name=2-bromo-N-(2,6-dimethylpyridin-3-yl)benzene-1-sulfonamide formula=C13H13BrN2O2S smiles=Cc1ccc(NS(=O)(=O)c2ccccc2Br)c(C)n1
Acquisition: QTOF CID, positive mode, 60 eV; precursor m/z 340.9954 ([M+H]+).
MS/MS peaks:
strong (>30%): 80.050 94.066 [C6H8N+] 121.077 [C7H9N2+] 122.084 [C7H10N2+]
medium (5-30%): 81.058 95.073 104.051 [C7H6N+] 107.061 [C6H7N2+]
weak (<5%): 105.059 [C7H7N+] 106.066 [C7H8N+]
